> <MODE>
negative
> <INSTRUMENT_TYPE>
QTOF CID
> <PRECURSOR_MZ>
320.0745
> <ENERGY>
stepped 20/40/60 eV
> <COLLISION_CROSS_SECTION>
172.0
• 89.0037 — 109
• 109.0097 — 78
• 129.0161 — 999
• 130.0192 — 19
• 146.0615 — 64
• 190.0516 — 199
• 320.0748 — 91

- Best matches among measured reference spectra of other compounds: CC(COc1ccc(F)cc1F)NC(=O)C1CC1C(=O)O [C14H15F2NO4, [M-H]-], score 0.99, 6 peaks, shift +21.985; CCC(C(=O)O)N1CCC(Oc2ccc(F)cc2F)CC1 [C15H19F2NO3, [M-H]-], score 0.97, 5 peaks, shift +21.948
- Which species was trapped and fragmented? [M-H]-
- Possible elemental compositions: C11H19N3O4S2 (+0.2 ppm), C16H13F2NO4 (+1.6 ppm), C11H16FN3O5S (+7.2 ppm); 71 CHNOPSFCl formulas within 10 ppm
- Give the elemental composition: C16H13F2NO4
- Main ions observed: 146.0615 C9H8NO-; 129.0161 C6H3F2O-; 109.0097 C6H2FO-; 89.0037 C6HO-
- Rings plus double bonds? 10
- Moieties: carboxylic acid, amide, benzene ring, aryl fluoride
- Predicted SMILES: O=C(O)c1cccc(C(=O)NCCOc2ccc(F)cc2F)c1
